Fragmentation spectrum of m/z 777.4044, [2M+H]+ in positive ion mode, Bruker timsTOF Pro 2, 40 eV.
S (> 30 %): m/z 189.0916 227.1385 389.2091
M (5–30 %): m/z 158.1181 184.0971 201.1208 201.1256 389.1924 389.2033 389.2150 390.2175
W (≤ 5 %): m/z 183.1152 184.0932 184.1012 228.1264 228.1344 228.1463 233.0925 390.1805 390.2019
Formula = C21H28N2O5
Smiles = CCOc1cccc2cc(C(C)NC(=O)N3CCOC4(CCOCC4)C3)oc12
